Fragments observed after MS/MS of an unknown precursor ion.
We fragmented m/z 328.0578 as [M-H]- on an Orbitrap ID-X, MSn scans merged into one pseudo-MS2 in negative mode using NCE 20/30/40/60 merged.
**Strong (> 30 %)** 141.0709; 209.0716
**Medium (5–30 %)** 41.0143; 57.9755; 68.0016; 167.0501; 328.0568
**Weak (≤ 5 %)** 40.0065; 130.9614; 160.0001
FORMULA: C16H15N3OS2
SMILES: CCSc1nnc(NC(=O)Cc2cccc3ccccc23)s1
